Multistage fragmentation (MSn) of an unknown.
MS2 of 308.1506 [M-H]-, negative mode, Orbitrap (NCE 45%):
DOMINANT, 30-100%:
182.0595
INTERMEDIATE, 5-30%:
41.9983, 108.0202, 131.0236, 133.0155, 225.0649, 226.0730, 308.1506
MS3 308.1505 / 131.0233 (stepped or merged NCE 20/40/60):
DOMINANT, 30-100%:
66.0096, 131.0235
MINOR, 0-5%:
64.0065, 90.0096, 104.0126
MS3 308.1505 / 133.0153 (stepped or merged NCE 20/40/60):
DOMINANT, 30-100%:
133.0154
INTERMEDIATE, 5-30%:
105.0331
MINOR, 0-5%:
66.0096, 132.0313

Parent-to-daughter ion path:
C17H18N5O-, minus C12H17O gives C5HN5-
C17H18N5O-, minus C12H17N gives C5HN4O-
What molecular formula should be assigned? C17H19N5O. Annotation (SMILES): c1ccc(Oc2nc(NC3CCCCC3)c3[nH]cnc3n2)cc1.
